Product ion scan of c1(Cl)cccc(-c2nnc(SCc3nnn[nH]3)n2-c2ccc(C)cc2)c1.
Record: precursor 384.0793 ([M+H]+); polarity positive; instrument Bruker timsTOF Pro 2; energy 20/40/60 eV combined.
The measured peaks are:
91.0550  4 = C7H7+ | 111.0002  26 = C6H4Cl+ | 130.0658  8 | 131.0622  4 | 137.0031  10 | 138.0109  19 | 162.0111  100 | 165.0221  8 |
190.0171  22 | 302.0522  35 = C15H13ClN3S+ | 356.0741  24 | 384.0803  19 = C17H15ClN7S+
